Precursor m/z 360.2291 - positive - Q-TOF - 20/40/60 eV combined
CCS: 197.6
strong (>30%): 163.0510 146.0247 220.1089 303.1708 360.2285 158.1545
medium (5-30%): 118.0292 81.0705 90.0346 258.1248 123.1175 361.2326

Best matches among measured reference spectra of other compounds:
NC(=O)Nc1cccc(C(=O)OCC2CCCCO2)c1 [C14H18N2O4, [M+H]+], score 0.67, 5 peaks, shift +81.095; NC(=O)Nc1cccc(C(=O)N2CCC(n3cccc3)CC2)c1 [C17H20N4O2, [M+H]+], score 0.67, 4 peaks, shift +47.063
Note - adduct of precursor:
[M+H]+
Formulas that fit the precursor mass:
C10H30FN9O2S (-2.5 ppm), C20H29N3O3 (+2.6 ppm), C20H29F4N (-5.0 ppm), C17H33N3O3S (-6.8 ppm), C15H27F2N7O (-7.5 ppm); 27 CHNOPSFCl formulas within 10 ppm
Best-fit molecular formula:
C20H29N3O3
What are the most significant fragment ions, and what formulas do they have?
303.1708 C17H23N2O3+, 220.1089 C11H14N3O2+, 163.0510 C8H7N2O2+, 158.1545 C9H20NO+, 146.0247 C8H4NO2+
Which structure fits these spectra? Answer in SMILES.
CC(C)CC1CC(NC(=O)Nc2cccc(C(=O)NC3CC3)c2)CCO1
